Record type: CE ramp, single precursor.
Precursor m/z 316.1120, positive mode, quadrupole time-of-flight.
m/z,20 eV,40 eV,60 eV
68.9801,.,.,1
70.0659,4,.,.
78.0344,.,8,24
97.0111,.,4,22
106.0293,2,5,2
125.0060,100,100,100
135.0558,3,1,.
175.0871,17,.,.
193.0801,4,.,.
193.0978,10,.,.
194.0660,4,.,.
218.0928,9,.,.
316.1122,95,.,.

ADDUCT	[M+H]+
FRAGMENTS	175.0871 C10H11N2O+, 125.0060 C6H5OS+, 97.0111 C5H5S+, 78.0344 C5H4N+
FORMULA	C16H17N3O2S
SMILES	Cc1ccsc1C(=O)NC1CCN(C(=O)c2ccccn2)C1
